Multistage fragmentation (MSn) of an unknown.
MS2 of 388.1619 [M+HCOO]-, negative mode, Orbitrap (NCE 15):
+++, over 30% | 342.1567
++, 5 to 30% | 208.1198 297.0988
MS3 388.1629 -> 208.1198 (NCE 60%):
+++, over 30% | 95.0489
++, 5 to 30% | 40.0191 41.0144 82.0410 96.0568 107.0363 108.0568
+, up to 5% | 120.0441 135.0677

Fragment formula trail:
C18H22N5O5- -(C9H8O4)-> C9H14N5O-
- Identify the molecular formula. C17H21N5O3
- Candidate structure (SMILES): Cc1nnc2n1CC(C(=O)N(C)C)N(C(=O)Cc1cccc(O)c1)C2
